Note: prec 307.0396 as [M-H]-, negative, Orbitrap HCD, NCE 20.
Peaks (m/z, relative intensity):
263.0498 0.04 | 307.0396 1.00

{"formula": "C13H12N2O5S", "rdbe": "9", "smiles": "COc1ccc(S(=O)(=O)Nc2ccc(C(=O)O)cc2)cn1"}
